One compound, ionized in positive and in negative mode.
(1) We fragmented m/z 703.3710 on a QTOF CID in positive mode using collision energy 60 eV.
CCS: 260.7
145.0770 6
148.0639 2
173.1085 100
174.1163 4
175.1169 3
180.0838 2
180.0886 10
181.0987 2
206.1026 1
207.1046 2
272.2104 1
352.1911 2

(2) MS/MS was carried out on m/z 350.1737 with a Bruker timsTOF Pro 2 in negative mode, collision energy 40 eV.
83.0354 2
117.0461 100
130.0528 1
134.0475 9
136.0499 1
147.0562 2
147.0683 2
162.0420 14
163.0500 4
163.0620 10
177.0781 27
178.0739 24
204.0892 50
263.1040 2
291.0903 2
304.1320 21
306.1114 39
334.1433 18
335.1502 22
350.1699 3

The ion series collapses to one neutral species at 351.1819 from 703.3710 as [2M+H]+, 351.1810 from 350.1737 as [M-H]-.
Question: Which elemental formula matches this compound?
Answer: C18H21N7O
Question: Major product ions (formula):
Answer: from the [2M+H]+ precursor, 180.0886 C7H10N5O+; 174.1163 C11H14N2+; 173.1085 C11H13N2+; 145.0770 C9H9N2+
Question: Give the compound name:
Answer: N-[1-(1-ethyl-1H-1,3-benzodiazol-2-yl)ethyl]-5-(methoxymethyl)-[1,2,4]triazolo[1,5-a]pyrimidin-7-amine
Question: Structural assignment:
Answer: CCn1c(C(C)Nc2cc(COC)nc3ncnn23)nc2ccccc21
